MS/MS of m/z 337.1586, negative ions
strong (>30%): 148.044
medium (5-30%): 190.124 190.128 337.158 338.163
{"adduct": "[M-H]-", "formula": "C17H26N2O3S", "precursor_ion": "C17H25N2O3S-", "fragments": "190.124 C12H16NO-, 148.044 C5H10NO2S-", "groups": "amide; sulfonamide; benzene ring; piperidine", "smiles": "CC(C)CC(=O)NCc1cccc(S(=O)(=O)N2CCCCC2)c1", "instrument": "Bruker timsTOF Pro 2", "collision_energy": "40 eV", "ccs": "177.3"}
